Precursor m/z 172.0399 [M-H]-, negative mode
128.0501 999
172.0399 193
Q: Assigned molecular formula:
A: C10H7NO2
Q: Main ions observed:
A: 128.0501 C9H6N-
Q: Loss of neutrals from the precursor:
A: CO2 (carbon dioxide) to 128.0501
Q: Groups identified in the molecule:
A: carboxylic acid, benzene ring, pyridine
Q: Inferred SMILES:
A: O=C(O)c1cccc2ccncc12
Q: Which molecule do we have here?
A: Isoquinoline-8-carboxylic acid
Q: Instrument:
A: Orbitrap ID-X
Q: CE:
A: merged NCE 20/30/60
